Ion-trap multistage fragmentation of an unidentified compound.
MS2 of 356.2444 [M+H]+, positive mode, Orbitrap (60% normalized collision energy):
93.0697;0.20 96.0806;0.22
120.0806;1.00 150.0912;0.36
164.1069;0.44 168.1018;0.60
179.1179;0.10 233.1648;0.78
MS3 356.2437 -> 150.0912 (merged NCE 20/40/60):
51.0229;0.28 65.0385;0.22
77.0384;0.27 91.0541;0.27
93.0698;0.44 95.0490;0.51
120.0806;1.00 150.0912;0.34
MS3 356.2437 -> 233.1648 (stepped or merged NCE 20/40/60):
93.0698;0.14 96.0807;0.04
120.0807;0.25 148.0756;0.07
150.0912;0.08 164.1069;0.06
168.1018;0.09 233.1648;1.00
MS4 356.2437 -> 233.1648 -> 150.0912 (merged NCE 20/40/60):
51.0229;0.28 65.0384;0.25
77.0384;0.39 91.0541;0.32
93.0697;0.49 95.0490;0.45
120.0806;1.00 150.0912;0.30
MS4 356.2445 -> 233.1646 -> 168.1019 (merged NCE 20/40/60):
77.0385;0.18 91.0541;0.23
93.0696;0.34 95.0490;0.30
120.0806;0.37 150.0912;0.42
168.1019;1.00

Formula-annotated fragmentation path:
C20H30N5O+ -(C11H18N4)-> C9H12NO+
C20H30N5O+ -(C6H9N3)-> C14H21N2O+ -(C5H9N)-> C9H12NO+
formula: C20H29N5O
smiles: COc1c(C)cnc(CN2CCCC(N(C)c3ncc(C)cn3)C2)c1C
